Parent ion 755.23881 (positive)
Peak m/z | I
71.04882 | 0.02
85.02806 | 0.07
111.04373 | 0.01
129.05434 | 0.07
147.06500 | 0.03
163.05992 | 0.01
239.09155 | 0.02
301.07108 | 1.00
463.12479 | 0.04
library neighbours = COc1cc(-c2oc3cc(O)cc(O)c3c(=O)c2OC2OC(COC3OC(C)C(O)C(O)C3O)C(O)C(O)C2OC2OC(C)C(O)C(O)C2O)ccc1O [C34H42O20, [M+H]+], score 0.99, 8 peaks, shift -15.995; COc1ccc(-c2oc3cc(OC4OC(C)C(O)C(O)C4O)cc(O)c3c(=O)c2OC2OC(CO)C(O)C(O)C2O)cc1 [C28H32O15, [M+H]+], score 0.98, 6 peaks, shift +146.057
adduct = [M+H]+
neutral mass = 754.2320
formula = C34H42O19
fragments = 463.12479 C22H23O11+, 301.07108 C16H13O6+, 129.05434 C6H9O3+, 85.02806 C4H5O2+
class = Phenylpropanoids and polyketides > Flavonoids > Flavonoid glycosides
np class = Shikimates and Phenylpropanoids > Flavonoids
groups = phenol; alcohol; methoxy; glycoside; benzene ring
name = Oxytroflavoside G
smiles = O=c1c(OC2OC(COC3OC(C)C(O)C(O)C3O)C(O)C(O)C2OC2OC(C)C(O)C(O)C2O)c(-c2ccc(O)cc2)oc2cc(OC)cc(O)c12
instrument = Orbitrap ID-X
collision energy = NCE 20
